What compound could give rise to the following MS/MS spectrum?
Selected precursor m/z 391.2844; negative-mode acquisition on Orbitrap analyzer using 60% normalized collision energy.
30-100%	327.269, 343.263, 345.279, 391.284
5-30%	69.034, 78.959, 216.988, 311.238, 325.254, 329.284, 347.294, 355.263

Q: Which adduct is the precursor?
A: [M-H]-
Q: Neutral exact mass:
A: 392.2927
Q: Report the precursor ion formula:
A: C24H39O4-
Q: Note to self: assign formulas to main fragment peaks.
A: 355.263 C24H35O2-; 347.294 C23H39O2-; 345.279 C23H37O2-; 343.263 C23H35O2-; 329.284 C23H37O-; 327.269 C23H35O-; 311.238 C22H31O-; 69.034 C4H5O-
Q: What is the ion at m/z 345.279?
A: C23H37O2-
Q: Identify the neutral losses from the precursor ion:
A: H4O2 (two waters) to 355.263; CO2 (carbon dioxide) to 347.294; CH2O2 (formic acid (or H2O + CO)) to 345.279
Q: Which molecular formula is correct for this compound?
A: C24H40O4
Q: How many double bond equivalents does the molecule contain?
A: 5
Q: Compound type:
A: Lipids and lipid-like molecules > Steroids and steroid derivatives > Bile acids, alcohols and derivatives
Q: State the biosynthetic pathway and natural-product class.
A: Terpenoids > Steroids > Cholane steroids
Q: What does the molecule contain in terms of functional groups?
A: carboxylic acid, alcohol, steroid-type tetracycle
Q: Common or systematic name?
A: Deoxycholic acid
Q: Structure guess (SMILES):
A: CC(CCC(=O)O)C1CCC2C3CCC4CC(O)CCC4(C)C3CC(O)C12C
Q: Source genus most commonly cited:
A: Homo
